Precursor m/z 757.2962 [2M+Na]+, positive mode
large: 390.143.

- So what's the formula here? C20H21N3O4
- What's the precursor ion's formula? C40H42N6NaO8+
- Which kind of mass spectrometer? Bruker timsTOF Pro 2
- Energy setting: 20 eV
- Collision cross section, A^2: 282.6
